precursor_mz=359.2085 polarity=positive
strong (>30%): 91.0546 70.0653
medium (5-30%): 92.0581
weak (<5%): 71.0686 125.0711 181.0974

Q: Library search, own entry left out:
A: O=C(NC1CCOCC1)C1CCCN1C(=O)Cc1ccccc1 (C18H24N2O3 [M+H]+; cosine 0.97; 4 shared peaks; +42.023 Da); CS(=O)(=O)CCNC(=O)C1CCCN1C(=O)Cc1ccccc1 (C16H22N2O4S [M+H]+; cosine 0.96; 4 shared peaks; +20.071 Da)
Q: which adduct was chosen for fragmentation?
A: [M+H]+
Q: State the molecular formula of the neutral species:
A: C19H26N4O3
Q: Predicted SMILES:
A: CN(Cc1ccccc1)C(=O)CNC(=O)N1CCCC1C(=O)NC1CC1
Q: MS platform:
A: Bruker timsTOF Pro 2
Q: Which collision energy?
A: 60 eV
Q: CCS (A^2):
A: 191.1
